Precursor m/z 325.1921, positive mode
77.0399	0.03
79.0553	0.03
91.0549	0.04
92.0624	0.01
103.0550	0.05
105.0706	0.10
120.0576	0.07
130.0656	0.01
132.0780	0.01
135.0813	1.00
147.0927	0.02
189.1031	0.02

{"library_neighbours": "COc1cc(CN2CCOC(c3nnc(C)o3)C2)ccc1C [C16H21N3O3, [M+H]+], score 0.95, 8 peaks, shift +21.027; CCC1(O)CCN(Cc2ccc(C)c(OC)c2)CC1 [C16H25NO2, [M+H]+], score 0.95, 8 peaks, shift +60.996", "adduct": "[M+H]+", "formula": "C20H24N2O2", "diagnostic_ions": "91.0549 = benzyl/tropylium, 77.0399 = phenyl", "groups": "amide, methoxy, tertiary amine, benzene ring", "smiles": "COc1cc(CN2CCc3c(cccc3NC(C)=O)C2)ccc1C", "instrument": "Bruker timsTOF Pro 2", "collision_energy": "40 eV", "ccs": "182.3"}
